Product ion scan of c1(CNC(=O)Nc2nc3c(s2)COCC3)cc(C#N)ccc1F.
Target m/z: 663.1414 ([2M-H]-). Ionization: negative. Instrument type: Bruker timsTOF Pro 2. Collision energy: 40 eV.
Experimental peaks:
281.050; 100 C14H9N4OS- | 155.029; 19 C6H7N2OS-
